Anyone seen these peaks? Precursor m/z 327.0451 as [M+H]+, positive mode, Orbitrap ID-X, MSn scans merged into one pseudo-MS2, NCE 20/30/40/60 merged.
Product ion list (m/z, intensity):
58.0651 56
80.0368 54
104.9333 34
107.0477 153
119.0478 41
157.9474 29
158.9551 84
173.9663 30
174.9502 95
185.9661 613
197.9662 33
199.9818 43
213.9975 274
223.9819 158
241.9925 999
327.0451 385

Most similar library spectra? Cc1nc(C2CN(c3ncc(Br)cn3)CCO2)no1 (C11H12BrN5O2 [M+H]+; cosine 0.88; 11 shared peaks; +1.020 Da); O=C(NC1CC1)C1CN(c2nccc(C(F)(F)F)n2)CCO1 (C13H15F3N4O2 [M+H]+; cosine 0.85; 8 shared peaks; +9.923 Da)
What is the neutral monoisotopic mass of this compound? 326.0378
What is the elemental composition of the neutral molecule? C12H15BrN4O2
What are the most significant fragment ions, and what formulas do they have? 241.9925 C8H9BrN3O+; 223.9819 C8H7BrN3+; 213.9975 C7H9BrN3+; 185.9661 C5H5BrN3+; 107.0477 C5H5N3+
double_bond_equivalents: 7
Anyone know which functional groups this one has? amide, morpholine, pyrimidine, aryl bromide
What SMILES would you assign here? O=C(NC1CC1)C1CN(c2ncc(Br)cn2)CCO1
Compound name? 4-(5-bromopyrimidin-2-yl)-N-cyclopropylmorpholine-2-carboxamide
